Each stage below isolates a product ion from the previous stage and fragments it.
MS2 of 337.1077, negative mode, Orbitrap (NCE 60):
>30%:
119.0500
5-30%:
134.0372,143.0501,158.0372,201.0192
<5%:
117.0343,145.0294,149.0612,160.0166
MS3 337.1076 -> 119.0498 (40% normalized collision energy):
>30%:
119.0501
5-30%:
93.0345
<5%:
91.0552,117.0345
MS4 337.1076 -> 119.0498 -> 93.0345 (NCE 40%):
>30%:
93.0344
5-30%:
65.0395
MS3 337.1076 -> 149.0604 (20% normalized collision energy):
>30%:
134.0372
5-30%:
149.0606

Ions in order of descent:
C20H17O5- -(C12H10O4)-> C8H7O- -(C2H2)-> C6H5O-
C20H17O5- -(C11H8O3)-> C9H9O2-
Adduct: [M-H]-
Formula: C20H18O5
Smiles: COc1cc(C=CC(=O)CC(=O)C=Cc2ccc(O)cc2)ccc1O
Name: Demethoxycurcumin
